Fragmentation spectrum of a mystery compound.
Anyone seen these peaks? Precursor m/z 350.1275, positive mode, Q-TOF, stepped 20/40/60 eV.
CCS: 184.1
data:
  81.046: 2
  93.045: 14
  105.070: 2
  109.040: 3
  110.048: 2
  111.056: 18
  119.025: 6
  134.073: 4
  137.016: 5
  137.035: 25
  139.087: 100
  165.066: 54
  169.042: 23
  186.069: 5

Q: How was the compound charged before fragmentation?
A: [M+H]+
Q: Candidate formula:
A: C17H20ClN3O3
Q: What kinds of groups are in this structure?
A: methoxy, urea, benzene ring, pyridine, aryl chloride
Q: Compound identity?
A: 1-[1-(4-chlorophenyl)-2-methoxyethyl]-3-(1-ethyl-2-oxo-1,2-dihydropyridin-3-yl)urea
Q: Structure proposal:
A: C(=O)(Nc1cccn(CC)c1=O)NC(COC)c1ccc(Cl)cc1
